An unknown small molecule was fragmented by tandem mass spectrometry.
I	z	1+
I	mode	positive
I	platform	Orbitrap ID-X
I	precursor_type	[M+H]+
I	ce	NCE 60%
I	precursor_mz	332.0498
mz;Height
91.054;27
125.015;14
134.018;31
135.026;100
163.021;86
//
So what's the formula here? C17H14ClNO2S
Resolved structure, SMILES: O=C(Cc1ccccc1Cl)NCc1cc(-c2ccoc2)cs1
